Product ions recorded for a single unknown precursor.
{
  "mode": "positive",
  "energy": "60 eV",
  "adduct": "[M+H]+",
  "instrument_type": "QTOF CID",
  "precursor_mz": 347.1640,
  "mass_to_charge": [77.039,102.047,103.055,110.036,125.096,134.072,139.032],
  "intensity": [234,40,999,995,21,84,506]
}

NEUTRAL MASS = 346.1560
PRECURSOR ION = C18H24ClN4O+
FRAGMENTS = 139.032 C8H8Cl+, 110.036 C4H4N3O+, 103.055 C8H7+, 102.047 C8H6+, 77.039 C6H5+
DIAGNOSTIC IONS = 77.039 = phenyl
FORMULA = C18H23ClN4O
RDBE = 9
GROUPS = amide; benzene ring; pyrazole; aryl chloride
SMILES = CC(c1ccc(Cl)cc1)N(C(=O)c1cnn(C(C)C)c1N)C1CC1
NAME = 5-amino-N-[1-(4-chlorophenyl)ethyl]-N-cyclopropyl-1-(propan-2-yl)-1H-pyrazole-4-carboxamide
